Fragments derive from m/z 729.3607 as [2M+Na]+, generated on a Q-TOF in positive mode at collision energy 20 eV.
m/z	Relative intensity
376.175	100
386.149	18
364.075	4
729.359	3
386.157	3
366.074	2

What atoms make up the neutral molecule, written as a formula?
C19H23N5O2
Looking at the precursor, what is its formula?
C38H46N10NaO4+
Main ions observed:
376.175 C19H23N5NaO2+
